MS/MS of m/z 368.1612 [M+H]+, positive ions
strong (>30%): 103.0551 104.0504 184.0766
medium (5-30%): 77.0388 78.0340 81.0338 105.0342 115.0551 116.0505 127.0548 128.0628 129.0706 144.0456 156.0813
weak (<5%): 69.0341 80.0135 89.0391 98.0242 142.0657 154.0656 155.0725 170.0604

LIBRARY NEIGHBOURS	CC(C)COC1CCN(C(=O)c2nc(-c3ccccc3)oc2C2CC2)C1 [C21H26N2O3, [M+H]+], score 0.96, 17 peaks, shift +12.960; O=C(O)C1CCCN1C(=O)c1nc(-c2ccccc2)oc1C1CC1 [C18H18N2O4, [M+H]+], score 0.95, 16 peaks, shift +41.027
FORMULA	C20H21N3O4
PRECURSOR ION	C20H22N3O4+
RDBE	12
SMILES	CC(C)N1C(=O)CC(NC(=O)c2nc(-c3ccccc3)oc2C2CC2)C1=O
INSTRUMENT	Bruker timsTOF Pro 2
COLLISION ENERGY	60 eV
CCS	195.5
